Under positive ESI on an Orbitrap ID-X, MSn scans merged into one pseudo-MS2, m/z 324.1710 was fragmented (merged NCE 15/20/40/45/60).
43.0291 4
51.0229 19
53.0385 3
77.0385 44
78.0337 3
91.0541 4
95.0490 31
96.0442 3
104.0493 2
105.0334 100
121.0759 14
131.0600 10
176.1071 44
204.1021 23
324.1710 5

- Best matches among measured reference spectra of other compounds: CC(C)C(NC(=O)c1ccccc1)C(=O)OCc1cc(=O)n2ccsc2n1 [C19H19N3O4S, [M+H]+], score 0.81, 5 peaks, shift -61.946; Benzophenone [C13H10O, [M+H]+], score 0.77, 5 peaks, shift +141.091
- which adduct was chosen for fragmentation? [M+H]+
- MolecularFormula: C19H21N3O2
- Which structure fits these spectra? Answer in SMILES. CC(C)C(NC(=O)c1ccccc1)C(=O)NN=Cc1ccccc1
